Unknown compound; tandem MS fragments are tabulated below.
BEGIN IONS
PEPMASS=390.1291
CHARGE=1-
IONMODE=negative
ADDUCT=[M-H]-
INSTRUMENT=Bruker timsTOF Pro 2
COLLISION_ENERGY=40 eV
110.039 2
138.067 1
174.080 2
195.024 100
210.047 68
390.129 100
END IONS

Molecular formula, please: C19H22FN3O3S
Canonical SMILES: O=S(N)(=O)c1ccc2c(c1)CC(C)N2C(=O)CN(CC)c1ccc(F)cc1
Name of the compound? 1-{2-[ethyl(4-fluorophenyl)amino]acetyl}-2-methyl-2,3-dihydro-1H-indole-5-sulfonamide
